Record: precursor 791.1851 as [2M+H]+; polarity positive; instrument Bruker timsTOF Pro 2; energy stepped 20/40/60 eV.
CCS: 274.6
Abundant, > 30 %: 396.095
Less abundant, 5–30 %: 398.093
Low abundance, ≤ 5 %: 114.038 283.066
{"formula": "C19H17N5OS2", "smiles": "c1nc(CC)sc1C(=O)Nc1nc(-c2ccccc2)c(-c2nccn2C)s1"}
